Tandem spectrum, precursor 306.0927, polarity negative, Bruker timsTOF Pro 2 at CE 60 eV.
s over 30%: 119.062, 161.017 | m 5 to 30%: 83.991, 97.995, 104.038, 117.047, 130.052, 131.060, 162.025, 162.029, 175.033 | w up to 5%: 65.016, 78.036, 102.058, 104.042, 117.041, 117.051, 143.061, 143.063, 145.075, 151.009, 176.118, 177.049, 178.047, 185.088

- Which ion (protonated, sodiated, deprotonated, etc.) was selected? [M-H]-
- Deduce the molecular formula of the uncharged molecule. C14H17N3O3S
- Can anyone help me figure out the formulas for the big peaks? 175.033 C9H7N2S-; 161.017 C8H5N2S-; 119.062 C7H7N2-; 117.047 C7H5N2-; 83.991 C3H2NS-
- SMILES: Cc1cc(C(=O)NCCCC(=O)O)c(C)n1-c1nccs1
